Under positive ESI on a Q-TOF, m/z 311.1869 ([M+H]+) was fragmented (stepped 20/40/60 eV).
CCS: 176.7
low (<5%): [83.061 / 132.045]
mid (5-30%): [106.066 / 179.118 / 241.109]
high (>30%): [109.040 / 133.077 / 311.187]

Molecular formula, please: C18H22N4O. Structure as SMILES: c1(C(=O)Nc2ccccc2CC#N)cnn(C(CC)CC)c1C.
